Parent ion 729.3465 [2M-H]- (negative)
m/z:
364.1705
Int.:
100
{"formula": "C18H27N3O3S", "instrument": "Bruker timsTOF Pro 2", "collision_energy": "20 eV", "ccs": "270.8"}
